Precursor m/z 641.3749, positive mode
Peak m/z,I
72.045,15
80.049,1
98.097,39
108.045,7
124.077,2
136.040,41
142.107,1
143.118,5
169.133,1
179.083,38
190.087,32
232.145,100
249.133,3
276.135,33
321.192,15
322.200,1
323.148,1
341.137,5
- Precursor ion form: [2M+H]+
- Uncharged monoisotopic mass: 320.1848
- Top-ranked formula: C16H24N4O3
- What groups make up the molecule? amide; urea; pyridine; piperazine
- Name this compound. N,N,3,3-tetramethyl-4-(1-methyl-2-oxo-1,2-dihydropyridine-4-carbonyl)piperazine-1-carboxamide
- Structure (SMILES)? C1N(C(=O)N(C)C)CCN(C(=O)c2ccn(C)c(=O)c2)C1(C)C
- Instrument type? Bruker timsTOF Pro 2
- Collision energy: 60 eV
- CCS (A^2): 240.4
